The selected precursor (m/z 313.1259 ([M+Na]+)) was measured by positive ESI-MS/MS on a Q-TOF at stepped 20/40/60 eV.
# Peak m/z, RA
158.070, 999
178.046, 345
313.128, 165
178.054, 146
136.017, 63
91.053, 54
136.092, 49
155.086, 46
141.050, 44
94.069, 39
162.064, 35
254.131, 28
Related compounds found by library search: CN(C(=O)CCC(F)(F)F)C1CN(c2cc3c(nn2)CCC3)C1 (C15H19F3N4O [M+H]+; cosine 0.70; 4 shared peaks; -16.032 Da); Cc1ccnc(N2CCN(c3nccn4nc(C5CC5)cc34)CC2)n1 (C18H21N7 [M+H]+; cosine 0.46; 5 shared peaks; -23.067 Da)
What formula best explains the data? C14H18N4O3
MS2 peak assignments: 158.070 C7H9N3Na+
Notes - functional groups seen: ester; urea
SMILES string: O=C(NCCOC(=O)C1CC1)Nc1ccc(C2CC2)nn1
